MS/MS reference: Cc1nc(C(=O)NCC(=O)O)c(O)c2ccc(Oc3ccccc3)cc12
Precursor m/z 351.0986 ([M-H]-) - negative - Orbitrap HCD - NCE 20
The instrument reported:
**above 30% of base peak** 307.1078 [C18H15N2O3-]
**5-30%** 100.0037 [C3H2NO3-] 112.0036 351.0975 [C19H15N2O5-]
**below 5%** 250.0882
